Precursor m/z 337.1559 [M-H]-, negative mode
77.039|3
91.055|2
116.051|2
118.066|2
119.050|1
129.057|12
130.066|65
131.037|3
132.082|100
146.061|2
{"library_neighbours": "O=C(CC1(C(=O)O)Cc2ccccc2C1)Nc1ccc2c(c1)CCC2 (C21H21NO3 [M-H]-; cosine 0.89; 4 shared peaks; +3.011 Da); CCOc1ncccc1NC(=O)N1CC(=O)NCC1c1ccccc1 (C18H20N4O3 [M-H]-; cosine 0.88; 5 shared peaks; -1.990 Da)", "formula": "C20H22N2O3", "smiles": "O=C(Nc1ccc2c(c1)CCC2)C(=O)N(CCO)Cc1ccccc1", "instrument": "Bruker timsTOF Pro 2", "collision_energy": "60 eV", "ccs": "191.9"}
